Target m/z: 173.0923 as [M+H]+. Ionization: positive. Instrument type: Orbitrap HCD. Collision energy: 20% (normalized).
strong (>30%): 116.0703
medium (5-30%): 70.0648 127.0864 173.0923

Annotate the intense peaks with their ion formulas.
127.0864 C6H11N2O+; 116.0703 C5H10NO2+; 70.0648 C4H8N+
Observed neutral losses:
CH2O2 (formic acid (or H2O + CO)) to 127.0864
Elemental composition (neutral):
C7H12N2O3
Rings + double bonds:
3
What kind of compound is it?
Amino acids, peptides, and analogues
Proper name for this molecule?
Glycyl-L-proline
Top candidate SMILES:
NCC(=O)N1CCCC1C(=O)O
Literature-reported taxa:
Homo sapiens
